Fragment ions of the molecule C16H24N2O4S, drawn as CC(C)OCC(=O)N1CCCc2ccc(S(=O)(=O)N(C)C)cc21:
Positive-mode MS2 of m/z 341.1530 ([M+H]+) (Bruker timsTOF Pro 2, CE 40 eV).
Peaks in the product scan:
103.054 : 0.04 (C8H7+); 131.050 : 0.10; 132.081 : 0.17 (C9H10N+); 144.081 : 0.18 (C10H10N+); 162.055 : 0.09; 172.077 : 0.15 (C11H10NO+); 173.084 : 0.15 (C11H11NO+); 190.087 : 1.00 (C11H12NO2+)
